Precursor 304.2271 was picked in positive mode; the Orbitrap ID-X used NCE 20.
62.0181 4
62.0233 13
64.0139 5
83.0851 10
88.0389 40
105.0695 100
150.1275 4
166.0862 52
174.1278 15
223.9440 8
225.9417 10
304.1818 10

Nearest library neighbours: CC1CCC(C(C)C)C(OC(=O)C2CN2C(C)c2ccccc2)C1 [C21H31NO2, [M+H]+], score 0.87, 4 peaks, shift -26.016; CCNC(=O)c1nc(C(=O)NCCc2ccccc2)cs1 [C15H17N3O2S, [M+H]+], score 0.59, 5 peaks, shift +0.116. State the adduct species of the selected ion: [M+H]+. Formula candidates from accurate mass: C19H29NO2 (0.0 ppm), C12H29N7S (-2.3 ppm), C14H30ClN5 (+2.8 ppm), C16H30FNO3 (-3.8 ppm). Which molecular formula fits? C19H29NO2. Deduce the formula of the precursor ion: C19H30NO2+. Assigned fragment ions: 166.0862 C9H12NO2+; 105.0695 C8H9+; 88.0389 C3H6NO2+. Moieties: carbamate, benzene ring. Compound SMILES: CC1CCC(C(C)C)C(OC(=O)NC(C)c2ccccc2)C1.
